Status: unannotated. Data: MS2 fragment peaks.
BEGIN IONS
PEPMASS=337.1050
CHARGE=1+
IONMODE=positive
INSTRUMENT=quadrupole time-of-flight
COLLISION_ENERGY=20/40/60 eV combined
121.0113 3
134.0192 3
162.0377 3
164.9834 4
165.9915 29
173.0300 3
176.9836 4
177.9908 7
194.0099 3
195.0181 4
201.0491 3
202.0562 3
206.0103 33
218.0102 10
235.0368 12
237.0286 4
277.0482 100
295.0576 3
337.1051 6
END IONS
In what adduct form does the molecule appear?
[M+H]+
Mass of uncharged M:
336.0966
Which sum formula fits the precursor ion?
C16H21N2O2S2+
Annotation, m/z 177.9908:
C9H6S2+
Neutral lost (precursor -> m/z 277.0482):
C3H8O
Elemental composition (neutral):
C16H20N2O2S2
Proposed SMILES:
CC(=O)N1CCc2sc(-c3csc(COC(C)C)n3)cc2C1
